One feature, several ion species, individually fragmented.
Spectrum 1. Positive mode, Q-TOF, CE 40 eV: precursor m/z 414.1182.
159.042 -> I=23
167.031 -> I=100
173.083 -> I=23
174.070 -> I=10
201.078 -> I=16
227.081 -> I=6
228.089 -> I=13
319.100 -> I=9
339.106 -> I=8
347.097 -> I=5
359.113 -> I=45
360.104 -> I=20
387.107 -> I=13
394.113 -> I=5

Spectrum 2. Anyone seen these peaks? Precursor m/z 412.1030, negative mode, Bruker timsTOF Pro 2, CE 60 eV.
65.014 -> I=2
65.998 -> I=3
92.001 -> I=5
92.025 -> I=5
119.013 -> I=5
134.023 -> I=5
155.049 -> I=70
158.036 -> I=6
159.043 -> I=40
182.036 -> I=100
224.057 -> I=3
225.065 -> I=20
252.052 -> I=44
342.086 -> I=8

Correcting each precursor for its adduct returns 413.1109 from 414.1182 as [M+H]+; 413.1103 from 412.1030 as [M-H]-.
- Predicted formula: C20H14F3N5O2
- Label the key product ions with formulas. from the [M+H]+ precursor, 394.113 C20H14F2N5O2+; 167.031 C9H5F2O+; 159.042 C8H6F3+
- Inferred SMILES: O=C(Cc1cccc(C(F)(F)F)c1)Nc1ccc(-n2ncc3c(=O)[nH]cnc32)cc1
- What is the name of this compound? N-(4-{4-oxo-1H,4H,5H-pyrazolo[3,4-d]pyrimidin-1-yl}phenyl)-2-[3-(trifluoromethyl)phenyl]acetamide
